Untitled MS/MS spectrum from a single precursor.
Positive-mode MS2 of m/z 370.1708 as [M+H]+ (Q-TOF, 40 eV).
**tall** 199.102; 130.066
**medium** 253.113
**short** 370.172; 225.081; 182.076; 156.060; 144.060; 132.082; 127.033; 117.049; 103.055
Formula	C19H23N5OS
Name	1-[4-(3-ethyl-1,2,4-thiadiazol-5-yl)piperazin-1-yl]-3-(1H-indol-1-yl)propan-1-one
Smiles	CCc1nsc(N2CCN(C(=O)CCn3ccc4ccccc43)CC2)n1
